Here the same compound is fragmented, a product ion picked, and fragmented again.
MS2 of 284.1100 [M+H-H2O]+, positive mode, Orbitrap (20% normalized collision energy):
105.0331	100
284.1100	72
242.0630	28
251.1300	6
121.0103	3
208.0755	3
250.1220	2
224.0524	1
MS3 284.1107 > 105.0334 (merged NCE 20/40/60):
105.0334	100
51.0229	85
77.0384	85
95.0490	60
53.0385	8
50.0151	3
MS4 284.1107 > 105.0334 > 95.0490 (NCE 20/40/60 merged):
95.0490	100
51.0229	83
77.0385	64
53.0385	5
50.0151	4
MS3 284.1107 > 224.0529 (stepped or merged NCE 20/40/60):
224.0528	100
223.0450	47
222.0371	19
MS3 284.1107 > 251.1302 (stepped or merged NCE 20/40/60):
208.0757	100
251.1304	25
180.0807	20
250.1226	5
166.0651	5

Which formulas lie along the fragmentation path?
C17H18NOS+ -(C10H13NS)-> C7H5O+
C17H18NOS+ -(C3H8O)-> C14H10NS+
C17H18NOS+ -(HS)-> C17H17NO+
Q: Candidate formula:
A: C17H19NO2S
Q: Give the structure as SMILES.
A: CC(C)n1cccc(C(O)CC(=O)c2ccccc2)c1=S
Q: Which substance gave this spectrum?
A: 3-hydroxy-3-(1-isopropyl-2-thioxo-1,2-dihydro-3-pyridinyl)-1-phenyl-1-propanone
